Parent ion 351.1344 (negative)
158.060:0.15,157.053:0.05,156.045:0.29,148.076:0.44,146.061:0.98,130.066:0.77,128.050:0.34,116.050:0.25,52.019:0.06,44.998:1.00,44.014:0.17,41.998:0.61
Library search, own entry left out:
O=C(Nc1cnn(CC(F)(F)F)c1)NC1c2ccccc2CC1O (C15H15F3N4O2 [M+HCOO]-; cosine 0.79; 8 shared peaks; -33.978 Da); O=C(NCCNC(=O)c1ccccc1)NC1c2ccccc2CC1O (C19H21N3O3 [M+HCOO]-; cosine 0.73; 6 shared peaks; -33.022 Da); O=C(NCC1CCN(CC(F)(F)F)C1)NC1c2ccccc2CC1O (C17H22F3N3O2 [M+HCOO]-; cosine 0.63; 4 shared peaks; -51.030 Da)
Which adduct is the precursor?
[M+HCOO]-
What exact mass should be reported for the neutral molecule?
306.1368
Neutral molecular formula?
C19H18N2O2
What's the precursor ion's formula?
C20H19N2O4-
Are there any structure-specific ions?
41.998 = cyanate
Which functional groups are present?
amide, alcohol, benzene ring, indole
Structural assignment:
O=C(Cc1c[nH]c2ccccc12)NC1c2ccccc2CC1O
Which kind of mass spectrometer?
Orbitrap ID-X
CE:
NCE 60%
